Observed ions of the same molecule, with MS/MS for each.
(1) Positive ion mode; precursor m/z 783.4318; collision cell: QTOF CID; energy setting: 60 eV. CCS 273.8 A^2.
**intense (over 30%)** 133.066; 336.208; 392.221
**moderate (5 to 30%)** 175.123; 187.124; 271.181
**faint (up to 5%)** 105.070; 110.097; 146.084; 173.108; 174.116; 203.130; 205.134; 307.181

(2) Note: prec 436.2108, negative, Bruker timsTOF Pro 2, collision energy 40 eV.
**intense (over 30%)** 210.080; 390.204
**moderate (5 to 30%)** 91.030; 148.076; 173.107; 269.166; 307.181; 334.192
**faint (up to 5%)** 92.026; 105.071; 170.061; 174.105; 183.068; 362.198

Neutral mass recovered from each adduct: 391.2123 from 783.4318 as [2M+H]+; 391.2126 from 436.2108 as [M+HCOO]-.
{"formula": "C21H25N7O", "fragments": "from the [2M+H]+ precursor, 392.221 C21H26N7O+; 271.181 C17H23N2O+; 146.084 C9H10N2+; 133.066 C9H9O+", "smiles": "Cc1ccc(C(=O)NCC23CCCC2CN(c2ccc4nnnn4n2)C3)c(C)c1"}
